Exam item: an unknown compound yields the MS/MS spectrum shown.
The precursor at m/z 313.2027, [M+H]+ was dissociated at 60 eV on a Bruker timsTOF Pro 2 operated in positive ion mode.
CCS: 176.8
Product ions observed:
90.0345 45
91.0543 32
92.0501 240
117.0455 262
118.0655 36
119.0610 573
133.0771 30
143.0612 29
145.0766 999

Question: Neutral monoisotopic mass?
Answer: 312.1950
Question: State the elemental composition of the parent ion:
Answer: C18H25N4O+
Question: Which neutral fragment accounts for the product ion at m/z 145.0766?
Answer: C9H16N2O
Question: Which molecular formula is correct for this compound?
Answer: C18H24N4O
Question: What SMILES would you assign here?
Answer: Cc1cccc2nc(CN3CCC(C(=O)NC4CC4)CC3)cn12
Question: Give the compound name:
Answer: N-cyclopropyl-1-({5-methylimidazo[1,2-a]pyridin-2-yl}methyl)piperidine-4-carboxamide
